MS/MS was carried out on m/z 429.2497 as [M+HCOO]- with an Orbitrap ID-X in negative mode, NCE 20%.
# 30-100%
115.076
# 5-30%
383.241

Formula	C21H36O6
Rdbe	4
Class	Fatty acid esters
Smiles	CCCCCC(=O)OC1C=C(CO)C(O)(CO)C2(C)C(O)CCC(C)(C)C12
Name	Nanangenine G
